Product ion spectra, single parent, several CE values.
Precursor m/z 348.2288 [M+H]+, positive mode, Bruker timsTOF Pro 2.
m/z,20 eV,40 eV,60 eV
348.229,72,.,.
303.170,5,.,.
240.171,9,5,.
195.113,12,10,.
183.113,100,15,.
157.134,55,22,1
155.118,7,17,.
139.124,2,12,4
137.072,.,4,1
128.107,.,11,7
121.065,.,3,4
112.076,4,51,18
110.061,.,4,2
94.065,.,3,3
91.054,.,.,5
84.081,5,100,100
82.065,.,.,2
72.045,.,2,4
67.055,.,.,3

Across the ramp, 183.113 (C9H15N2O2+) is the base peak at the low end and 84.081 (C5H10N+) at the high end.
What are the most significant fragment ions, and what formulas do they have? 195.113 C10H15N2O2+; 183.113 C9H15N2O2+; 157.134 C8H17N2O+; 155.118 C8H15N2O+; 139.124 C8H15N2+; 128.107 C7H14NO+; 112.076 C6H10NO+; 84.081 C5H10N+
Elemental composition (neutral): C19H29N3O3
Which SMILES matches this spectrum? CCNC(=O)C1CCCN(C(=O)NC(C)COc2cccc(C)c2)C1
